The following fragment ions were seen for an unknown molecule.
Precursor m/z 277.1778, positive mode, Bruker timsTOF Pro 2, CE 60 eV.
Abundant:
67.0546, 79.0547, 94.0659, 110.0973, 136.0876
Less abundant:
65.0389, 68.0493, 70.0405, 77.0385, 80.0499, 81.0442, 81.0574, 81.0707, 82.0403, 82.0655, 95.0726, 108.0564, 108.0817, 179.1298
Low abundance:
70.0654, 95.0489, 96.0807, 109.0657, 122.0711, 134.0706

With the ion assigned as [M+H]+, the free molecule has mass 277.1778 - 1.0073 = 276.1705.
Candidates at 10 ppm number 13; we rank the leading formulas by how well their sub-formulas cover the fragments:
C13H20N6O +2.4 ppm, 100%
C10H21FN6O2 -1.7 ppm, 94%
C11H25N4O2P -3.6 ppm, 77%
C10H24N6OS -9.8 ppm, 77%
Going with C13H20N6O here - most fragments fit it, +2.4 ppm off, RDBE 7.
MS2 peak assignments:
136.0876 C7H10N3+, loss of C6H11N3O
110.0973 C7H12N+, loss of C6H9N5O
94.0659 C6H8N+, loss of C7H13N5O
79.0547 C6H7+, loss of C7H14N6O
67.0546 C5H7+, loss of C8H14N6O
Product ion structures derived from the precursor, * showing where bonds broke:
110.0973 *CC1CCCN(C*)C1
Structure: CCc1noc(CN2CCCC(Cn3cncn3)C2)n1 (C13H20N6O).
